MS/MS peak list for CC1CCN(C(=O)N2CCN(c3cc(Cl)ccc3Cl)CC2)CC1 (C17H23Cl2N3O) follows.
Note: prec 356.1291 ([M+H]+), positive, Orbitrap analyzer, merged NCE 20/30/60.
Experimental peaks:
|peak_mz|norm. int.|
|:-:|:-:|
|55.0540|53|
|69.0695|2|
|83.0851|18|
|84.0804|4|
|97.0644|2|
|126.0909|100|
|257.0239|4|
|356.1291|17|
